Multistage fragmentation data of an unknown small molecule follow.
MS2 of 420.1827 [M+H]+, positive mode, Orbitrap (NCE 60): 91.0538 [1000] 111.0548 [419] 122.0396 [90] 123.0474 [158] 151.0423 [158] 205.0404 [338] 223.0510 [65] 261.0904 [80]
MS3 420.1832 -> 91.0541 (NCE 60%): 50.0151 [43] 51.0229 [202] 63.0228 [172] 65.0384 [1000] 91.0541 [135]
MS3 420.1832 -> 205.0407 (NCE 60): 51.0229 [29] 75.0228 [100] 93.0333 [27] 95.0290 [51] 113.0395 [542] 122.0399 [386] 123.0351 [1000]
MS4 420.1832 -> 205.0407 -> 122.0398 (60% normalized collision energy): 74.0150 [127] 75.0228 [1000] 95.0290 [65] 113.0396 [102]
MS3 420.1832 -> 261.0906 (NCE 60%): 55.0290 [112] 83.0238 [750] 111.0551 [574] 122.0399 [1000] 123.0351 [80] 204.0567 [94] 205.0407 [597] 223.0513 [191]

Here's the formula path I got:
C23H23FN5O2+ -(C16H16FN5O2)-> C7H7+
C23H23FN5O2+ -(C13H17N3)-> C10H6FN2O2+
Top-ranked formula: C23H22FN5O2
Proposed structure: c1cccc(COc2cn(-c3ccc(F)cc3)nc2C(=O)NCCCn2ccnc2)c1
